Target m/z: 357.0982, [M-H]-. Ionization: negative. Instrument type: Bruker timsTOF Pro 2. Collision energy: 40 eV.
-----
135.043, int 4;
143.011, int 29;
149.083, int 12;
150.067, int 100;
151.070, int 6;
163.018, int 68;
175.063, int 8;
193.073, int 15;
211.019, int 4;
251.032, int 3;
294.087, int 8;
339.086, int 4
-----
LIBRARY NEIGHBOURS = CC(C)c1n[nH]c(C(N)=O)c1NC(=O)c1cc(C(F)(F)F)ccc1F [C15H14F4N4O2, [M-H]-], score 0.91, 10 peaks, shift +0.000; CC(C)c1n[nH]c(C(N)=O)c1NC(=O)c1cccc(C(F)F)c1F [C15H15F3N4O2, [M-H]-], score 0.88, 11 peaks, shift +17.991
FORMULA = C15H14F4N4O2
PRECURSOR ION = C15H13F4N4O2-
FRAGMENTS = 339.086 C15H11F4N4O-; 193.073 C8H9N4O2-; 175.063 C8H7N4O-; 163.018 C7H3F4-; 150.067 C7H8N3O-; 149.083 C7H9N4-; 143.011 C7H2F3-
SMILES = CC(C)c1n[nH]c(C(N)=O)c1NC(=O)c1cccc(C(F)(F)F)c1F
NAME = 4-[2-fluoro-3-(trifluoromethyl)benzamido]-3-(propan-2-yl)-1H-pyrazole-5-carboxamide
